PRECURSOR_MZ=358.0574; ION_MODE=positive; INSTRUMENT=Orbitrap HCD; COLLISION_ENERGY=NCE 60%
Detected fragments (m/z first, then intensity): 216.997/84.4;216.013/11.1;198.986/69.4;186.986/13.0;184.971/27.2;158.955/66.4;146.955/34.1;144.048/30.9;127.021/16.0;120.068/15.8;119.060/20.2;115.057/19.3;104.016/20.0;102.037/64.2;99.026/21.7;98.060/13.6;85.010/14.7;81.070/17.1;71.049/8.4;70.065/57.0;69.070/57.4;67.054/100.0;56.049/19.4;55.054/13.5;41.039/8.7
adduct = [M+H]+
neutral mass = 357.0510
precursor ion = C14H21BrN3OS+
fragments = 198.986 C7H8BrN2+; 158.955 C4H4BrN2+; 102.037 C4H8NS+; 69.070 C5H9+; 67.054 C5H7+
formula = C14H20BrN3OS
rdbe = 6
groups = amide, thioether, pyrazole, aryl bromide
smiles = C(=O)(CSC1CCCC1)N1CC(Cn2cc(Br)cn2)C1
